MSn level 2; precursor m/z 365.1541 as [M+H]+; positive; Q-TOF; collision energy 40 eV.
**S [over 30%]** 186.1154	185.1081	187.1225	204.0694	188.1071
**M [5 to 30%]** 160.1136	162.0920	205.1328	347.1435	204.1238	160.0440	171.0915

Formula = C18H24N2O4S
Smiles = O=S1(=O)CCN(C(=O)c2ccc3c(c2)CCN3C(C)=O)CCC1(C)C
